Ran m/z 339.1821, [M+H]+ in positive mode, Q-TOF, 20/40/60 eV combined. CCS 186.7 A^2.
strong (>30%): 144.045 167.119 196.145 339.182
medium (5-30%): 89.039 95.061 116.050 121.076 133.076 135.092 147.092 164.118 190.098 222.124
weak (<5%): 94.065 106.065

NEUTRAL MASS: 338.1743
PRECURSOR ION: C19H23N4O2+
FRAGMENTS: 222.124 C11H16N3O2+; 196.145 C10H18N3O+; 167.119 C9H15N2O+; 147.092 C9H11N2+; 144.045 C9H6NO+; 135.092 C8H11N2+; 116.050 C8H6N+; 95.061 C5H7N2+
FORMULA: C19H22N4O2
RDBE: 11
GROUPS: amide; methoxy; benzene ring; indole; pyrrolidine; pyrazole
SMILES: COCC1CN(C(=O)c2cc3ccccc3[nH]2)CC1c1cnn(C)c1
